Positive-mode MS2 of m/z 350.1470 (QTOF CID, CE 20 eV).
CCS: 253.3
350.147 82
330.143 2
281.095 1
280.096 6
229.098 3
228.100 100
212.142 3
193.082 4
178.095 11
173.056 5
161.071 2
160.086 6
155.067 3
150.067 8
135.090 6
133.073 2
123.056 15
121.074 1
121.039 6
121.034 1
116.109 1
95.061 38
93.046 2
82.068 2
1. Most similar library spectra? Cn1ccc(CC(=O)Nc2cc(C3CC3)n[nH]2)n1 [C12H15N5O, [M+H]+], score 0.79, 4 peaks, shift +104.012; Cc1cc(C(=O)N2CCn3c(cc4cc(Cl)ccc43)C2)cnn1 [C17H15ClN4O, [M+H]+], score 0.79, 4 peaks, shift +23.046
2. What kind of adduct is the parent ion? [M+H]+
3. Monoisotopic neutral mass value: 349.1402
4. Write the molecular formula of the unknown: C18H18F3N3O
5. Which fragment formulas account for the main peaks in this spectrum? 228.100 C12H13F3N+; 150.067 C7H8N3O+; 123.056 C6H7N2O+; 121.039 C6H5N2O+; 95.061 C5H7N2+
6. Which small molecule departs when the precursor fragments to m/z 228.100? C6H6N2O
7. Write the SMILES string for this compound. C(C)(c1cccc(C(F)(F)F)c1)N(C(=O)c1cnc(C)cn1)C1CC1
8. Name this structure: N-cyclopropyl-5-methyl-N-{1-[3-(trifluoromethyl)phenyl]ethyl}pyrazine-2-carboxamide
